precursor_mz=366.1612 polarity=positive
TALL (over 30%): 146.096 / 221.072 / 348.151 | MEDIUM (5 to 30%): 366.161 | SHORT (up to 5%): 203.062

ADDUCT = [M+H]+
FORMULA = C21H20FN3O2
SMILES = Cc1cc(F)ccc1-n1ccc(C(=O)N2CCc3ccccc3C2CO)n1
INSTRUMENT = Orbitrap ID-X
COLLISION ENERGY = NCE 20%
